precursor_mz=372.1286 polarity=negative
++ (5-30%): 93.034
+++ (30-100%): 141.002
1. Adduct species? [M-H]-
2. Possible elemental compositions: C17H22ClF2N3O2 (-2.6 ppm), C20H23NO4S (+2.9 ppm), C17H21F2NO6 (+5.8 ppm), C23H17F2N3 (-8.5 ppm); 90 CHNOPSFCl formulas within 10 ppm
3. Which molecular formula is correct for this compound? C20H23NO4S
4. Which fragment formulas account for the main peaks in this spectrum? 141.002 C6H5O2S-; 93.034 C6H5O-
5. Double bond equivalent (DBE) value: 10
6. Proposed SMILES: O=C(CCC1CCOC1)Nc1ccccc1CS(=O)(=O)c1ccccc1
7. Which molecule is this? N-{2-[(benzenesulfonyl)methyl]phenyl}-3-(oxolan-3-yl)propanamide
8. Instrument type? Bruker timsTOF Pro 2
9. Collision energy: 40 eV
10. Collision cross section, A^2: 193.2
